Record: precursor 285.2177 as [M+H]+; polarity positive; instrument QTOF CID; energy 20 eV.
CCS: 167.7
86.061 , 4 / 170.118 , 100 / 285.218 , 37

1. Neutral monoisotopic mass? 284.2100
2. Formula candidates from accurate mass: C15H28N2O3 (+1.5 ppm), C8H25FN8O2 (+6.9 ppm), C13H25FN6 (-7.2 ppm), C15H28F4 (-8.1 ppm)
3. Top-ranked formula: C15H28N2O3
4. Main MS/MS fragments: 170.118 C9H16NO2+, 86.061 C4H8NO+
5. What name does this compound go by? N-[2-(2,2-dimethylmorpholin-4-yl)ethyl]-1-hydroxy-N-methylcyclopentane-1-carboxamide
6. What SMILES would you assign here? CN(CCN1CCOC(C)(C)C1)C(=O)C1(O)CCCC1
